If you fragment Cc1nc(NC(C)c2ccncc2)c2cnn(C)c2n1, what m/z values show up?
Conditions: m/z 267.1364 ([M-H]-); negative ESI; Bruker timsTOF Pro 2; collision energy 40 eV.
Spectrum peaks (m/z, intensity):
78.035 35 C5H4N-
90.010 31
106.040 9
118.041 8 C6H4N3-
120.043 9
131.023 38
132.044 9 C6H4N4-
146.047 100 C6H4N5-
147.067 31 C7H7N4-
161.082 33 C8H9N4-
162.077 35 C7H8N5-
174.081 9
188.097 33
195.065 6
251.103 66 C13H11N6-
252.112 61 C13H12N6-
